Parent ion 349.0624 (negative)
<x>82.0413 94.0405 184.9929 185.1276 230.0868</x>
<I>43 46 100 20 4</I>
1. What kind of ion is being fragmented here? [M-H]-
2. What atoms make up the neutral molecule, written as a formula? C16H16Cl2N4O
3. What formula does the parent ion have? C16H15Cl2N4O-
4. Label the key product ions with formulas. 184.9929 C9H7Cl2-; 94.0405 C4H4N3-; 82.0413 C3H4N3-
5. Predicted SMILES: O=C(NC1CCc2ncnn2C1)C1CC1c1cc(Cl)cc(Cl)c1
6. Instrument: Bruker timsTOF Pro 2
7. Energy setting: 40 eV
8. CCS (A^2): 197.1
